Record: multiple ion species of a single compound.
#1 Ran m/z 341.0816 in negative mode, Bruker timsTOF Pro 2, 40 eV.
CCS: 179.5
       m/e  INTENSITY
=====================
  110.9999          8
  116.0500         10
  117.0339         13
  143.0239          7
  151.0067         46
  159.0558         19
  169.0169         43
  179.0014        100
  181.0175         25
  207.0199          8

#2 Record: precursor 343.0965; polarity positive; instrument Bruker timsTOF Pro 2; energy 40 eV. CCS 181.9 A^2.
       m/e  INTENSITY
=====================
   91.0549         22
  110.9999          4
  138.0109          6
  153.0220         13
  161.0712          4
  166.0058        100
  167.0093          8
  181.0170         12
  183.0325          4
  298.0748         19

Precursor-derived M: 342.0889 from 341.0816 as [M-H]-, 342.0892 from 343.0965 as [M+H]+.
1. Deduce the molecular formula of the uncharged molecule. C17H15ClN4O2
2. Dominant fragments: from the [M+H]+ precursor, 298.0748 C16H13ClN3O+, 181.0170 C8H6ClN2O+, 166.0058 C8H5ClNO+, 153.0220 C7H6ClN2+, 91.0549 C7H7+
3. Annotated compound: 2-{[(5-benzyl-1,3,4-oxadiazol-2-yl)methyl]amino}-5-chlorobenzamide
4. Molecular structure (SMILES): NC(=O)c1cc(Cl)ccc1NCc1nnc(Cc2ccccc2)o1
